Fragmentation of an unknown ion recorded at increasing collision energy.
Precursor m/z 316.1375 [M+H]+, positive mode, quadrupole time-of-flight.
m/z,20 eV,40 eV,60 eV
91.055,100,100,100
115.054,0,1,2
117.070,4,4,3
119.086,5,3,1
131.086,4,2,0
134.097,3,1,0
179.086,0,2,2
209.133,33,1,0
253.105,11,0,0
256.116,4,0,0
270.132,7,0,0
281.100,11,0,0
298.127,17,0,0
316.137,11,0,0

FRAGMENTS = 298.127 C18H20NOS+, 91.055 C7H7+
FORMULA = C18H21NO2S
SMILES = Cc1ccccc1CCNC(=O)CS(=O)Cc1ccccc1
